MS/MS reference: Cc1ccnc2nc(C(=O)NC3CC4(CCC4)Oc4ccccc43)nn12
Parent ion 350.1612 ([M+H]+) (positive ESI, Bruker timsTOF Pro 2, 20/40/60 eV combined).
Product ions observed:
77.0384 ... 9%; 79.0542 ... 6%; 91.0542 ... 41%; 93.0446 ... 5%; 103.0545 ... 4%; 107.0491 ... 37%; 115.0541 ... 6%; 117.0699 ... 10%; 127.0544 ... 12%; 129.0700 ... 5%; 131.0493 ... 97%; 144.0571 ... 4%; 145.0648 ... 16%; 145.1016 ... 14%; 155.0851 ... 3%; 158.0729 ... 3%; 160.0615 ... 2%; 161.0461 ... 47%; 173.0967 ... 100%; 178.0727 ... 84%
